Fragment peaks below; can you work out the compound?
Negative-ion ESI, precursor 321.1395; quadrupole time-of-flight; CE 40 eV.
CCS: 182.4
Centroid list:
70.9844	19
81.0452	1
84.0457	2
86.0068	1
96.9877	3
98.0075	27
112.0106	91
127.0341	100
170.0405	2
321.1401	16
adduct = [M-H]-
formula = C15H22N4O2S
smiles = CNc1snc(C)c1C(=O)NC1CCN(C(=O)C2CC2)CC1
name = N-(1-cyclopropanecarbonylpiperidin-4-yl)-3-methyl-5-(methylamino)-1,2-thiazole-4-carboxamide
